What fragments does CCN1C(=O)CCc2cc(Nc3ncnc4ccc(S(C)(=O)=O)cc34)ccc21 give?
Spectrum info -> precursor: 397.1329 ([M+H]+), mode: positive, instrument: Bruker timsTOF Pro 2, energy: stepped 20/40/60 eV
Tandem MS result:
>30%: 397.1347 [C20H21N4O3S+]
5-30%: 235.1117 261.1145 [C16H13N4+] 262.1199 289.1198 317.1411 [C19H17N4O+] 369.1039 [C18H17N4O3S+]
<5%: 275.1305 [C17H15N4+] 368.0946 [C18H16N4O3S+]
Collision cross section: 205.9
